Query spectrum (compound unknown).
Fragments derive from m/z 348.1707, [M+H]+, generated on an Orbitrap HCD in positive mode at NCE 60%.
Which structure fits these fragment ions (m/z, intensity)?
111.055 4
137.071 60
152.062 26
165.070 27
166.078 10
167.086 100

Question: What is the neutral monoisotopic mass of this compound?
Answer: 347.1634
Question: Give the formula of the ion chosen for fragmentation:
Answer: C21H22N3O2+
Question: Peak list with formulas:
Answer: 167.086 C13H11+; 165.070 C13H9+; 137.071 C7H9N2O+
Question: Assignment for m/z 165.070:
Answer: C13H9+
Question: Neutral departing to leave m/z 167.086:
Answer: C8H11N3O2
Question: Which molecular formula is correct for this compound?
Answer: C21H21N3O2
Question: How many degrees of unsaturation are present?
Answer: 13
Question: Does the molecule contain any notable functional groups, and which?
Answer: amide; benzene ring
Question: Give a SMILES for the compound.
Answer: Cc1ccc(=O)n(C(C)C(=O)NC(c2ccccc2)c2ccccc2)n1
